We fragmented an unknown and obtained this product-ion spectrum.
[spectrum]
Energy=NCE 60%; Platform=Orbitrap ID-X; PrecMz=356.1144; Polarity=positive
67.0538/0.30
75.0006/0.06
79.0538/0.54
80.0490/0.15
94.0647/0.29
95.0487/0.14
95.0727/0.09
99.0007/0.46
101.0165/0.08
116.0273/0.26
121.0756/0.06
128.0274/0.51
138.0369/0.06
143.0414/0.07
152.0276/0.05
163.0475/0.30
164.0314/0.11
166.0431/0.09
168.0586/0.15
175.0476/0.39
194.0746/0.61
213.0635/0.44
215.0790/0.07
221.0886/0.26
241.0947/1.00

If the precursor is [M+H]+, then M = 356.1144 - 1.0073 = 355.1071 Da.
Considering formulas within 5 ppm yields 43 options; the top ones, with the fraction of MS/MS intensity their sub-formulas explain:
C11H15FN9O2P +0.2 ppm, 97%
C13H18F4N3O2P -0.4 ppm, 97%
C15H16F3N5S -2.0 ppm, 96%
C10H22N5O5PS -2.3 ppm, 98%
Rather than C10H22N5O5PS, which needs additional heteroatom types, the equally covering C15H16F3N5S is selected (-2.0 ppm, RDBE 9).
Formulas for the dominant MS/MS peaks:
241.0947 C12H12F3N2+, loss of C3H5N3S
213.0635 C10H8F3N2+, loss of C5H9N3S
194.0746 C9H12N3S+, loss of C6H5F3N2
175.0476 C7H6F3N2+, loss of C8H11N3S
128.0274 C4H6N3S+, loss of C11H11F3N2
99.0007 C3H3N2S+, loss of C12H14F3N3
79.0538 C6H7+, loss of C9H10F3N5S
Substructure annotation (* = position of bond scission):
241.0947 *CCC1CN(c2ccc(C(F)(F)F)cn2)CC1*
213.0635 *C1CN(c2ccc(C(F)(F)F)cn2)CC1*
194.0746 *CC1CCN(c2nnc(C)s2)C1C*
128.0274 *CN(*)c1nnc(C)s1
ID: FC(F)(F)c1ccc(N2CC3CCN(c4nnc(C)s4)C3C2)nc1  FORMULA: C15H16F3N5S
